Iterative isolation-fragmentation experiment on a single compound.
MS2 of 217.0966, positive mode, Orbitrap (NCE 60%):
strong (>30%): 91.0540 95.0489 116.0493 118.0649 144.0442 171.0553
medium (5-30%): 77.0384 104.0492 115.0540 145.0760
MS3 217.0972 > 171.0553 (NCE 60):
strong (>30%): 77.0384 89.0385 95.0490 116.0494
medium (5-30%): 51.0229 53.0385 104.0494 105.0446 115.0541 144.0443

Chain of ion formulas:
C12H13N2O2+ -(C2H6O)-> C10H7N2O+
adduct	[M+H]+
formula	C12H12N2O2
smiles	CCn1ncc(C(=O)O)c1-c1ccccc1
name	1-ethyl-5-phenyl-1H-pyrazole-4-carboxylic acid
